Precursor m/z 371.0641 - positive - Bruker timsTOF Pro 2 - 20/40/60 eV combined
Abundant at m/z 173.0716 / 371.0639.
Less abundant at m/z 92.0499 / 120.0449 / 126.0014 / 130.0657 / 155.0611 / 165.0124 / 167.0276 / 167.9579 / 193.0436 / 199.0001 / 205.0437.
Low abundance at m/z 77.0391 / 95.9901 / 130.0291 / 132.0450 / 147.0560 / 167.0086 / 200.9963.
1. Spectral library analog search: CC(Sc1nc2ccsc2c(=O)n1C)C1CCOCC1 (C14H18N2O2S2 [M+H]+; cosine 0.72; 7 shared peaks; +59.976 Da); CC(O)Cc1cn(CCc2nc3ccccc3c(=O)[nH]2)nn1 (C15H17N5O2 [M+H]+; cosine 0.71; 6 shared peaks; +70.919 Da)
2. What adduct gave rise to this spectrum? [M+H]+
3. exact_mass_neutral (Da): 370.0558
4. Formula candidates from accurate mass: C10H19F4N2O2PS2 (+1.8 ppm), C17H14N4O2S2 (+2.7 ppm), C27H11Cl (+5.1 ppm), C11H16ClF5N2O2S (+7.3 ppm), C15H5F3N8O (+8.1 ppm); 180 CHNOPSFCl formulas within 10 ppm
5. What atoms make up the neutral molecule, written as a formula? C17H14N4O2S2
6. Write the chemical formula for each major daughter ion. 205.0437 C10H9N2OS+; 199.0001 C7H7N2OS2+; 193.0436 C9H9N2OS+; 173.0716 C10H9N2O+; 167.9579 C6H2NOS2+; 167.0276 C7H7N2OS+; 165.0124 C7H5N2OS+; 155.0611 C10H7N2+
7. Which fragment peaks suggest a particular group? 77.0391 = phenyl
8. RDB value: 13
9. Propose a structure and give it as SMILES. CC(Sc1nc2ccsc2c(=O)n1C)c1nc2ccccc2c(=O)[nH]1
